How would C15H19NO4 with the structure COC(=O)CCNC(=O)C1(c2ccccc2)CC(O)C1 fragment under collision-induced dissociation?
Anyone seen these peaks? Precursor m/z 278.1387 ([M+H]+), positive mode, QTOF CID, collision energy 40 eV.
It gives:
70.0299 2
75.0448 2
79.0551 4
88.0403 2
91.0547 100
103.0552 3
104.0711 5
119.0862 35
128.0625 6
129.0707 14
